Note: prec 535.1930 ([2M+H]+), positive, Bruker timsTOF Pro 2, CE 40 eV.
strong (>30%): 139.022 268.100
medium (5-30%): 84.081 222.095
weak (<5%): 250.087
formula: C13H17NO3S
fragments: 268.100 C13H18NO3S+, 139.022 C7H7OS+, 84.081 C5H10N+
diagnostic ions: 84.081 = tetrahydropyridinium (piperidine type)
smiles: Cc1cc(C(=O)N2CCCCC2C(=O)O)sc1C
